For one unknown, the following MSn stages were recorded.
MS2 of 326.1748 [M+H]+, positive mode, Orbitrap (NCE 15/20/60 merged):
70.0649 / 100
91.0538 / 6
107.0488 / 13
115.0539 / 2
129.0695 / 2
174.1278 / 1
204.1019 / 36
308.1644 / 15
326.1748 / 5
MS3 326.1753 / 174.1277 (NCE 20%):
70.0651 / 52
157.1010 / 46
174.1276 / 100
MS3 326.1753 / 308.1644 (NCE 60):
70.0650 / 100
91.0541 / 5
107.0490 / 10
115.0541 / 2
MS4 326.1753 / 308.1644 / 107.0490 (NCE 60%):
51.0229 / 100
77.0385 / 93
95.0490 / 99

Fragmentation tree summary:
C20H24NO3+, minus C8H8O3 gives C12H16N+
C20H24NO3+, minus H2O gives C20H22NO2+, minus C13H15NO gives C7H7O+
1. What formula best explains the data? C20H23NO3
2. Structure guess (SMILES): O=C(Cc1ccc(O)cc1)N1CCCC1CC(O)c1ccccc1
